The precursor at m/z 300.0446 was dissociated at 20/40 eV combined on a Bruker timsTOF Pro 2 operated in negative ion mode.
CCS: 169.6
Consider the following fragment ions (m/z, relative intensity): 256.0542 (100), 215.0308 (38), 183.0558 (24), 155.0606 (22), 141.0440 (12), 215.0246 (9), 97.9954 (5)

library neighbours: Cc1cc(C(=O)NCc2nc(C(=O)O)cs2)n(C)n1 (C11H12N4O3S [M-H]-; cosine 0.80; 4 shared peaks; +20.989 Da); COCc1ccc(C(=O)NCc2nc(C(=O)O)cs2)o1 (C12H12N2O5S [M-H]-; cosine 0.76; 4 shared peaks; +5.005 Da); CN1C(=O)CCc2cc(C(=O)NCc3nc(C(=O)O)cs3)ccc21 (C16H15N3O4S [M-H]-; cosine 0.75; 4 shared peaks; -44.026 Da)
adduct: [M-H]-
formula: C14H11N3O3S
fragments: 256.0542 C13H10N3OS-; 155.0606 C10H7N2-; 141.0440 C9H5N2-
smiles: O=C(NCc1nc(C(=O)O)cs1)c1cc2ccccn2c1
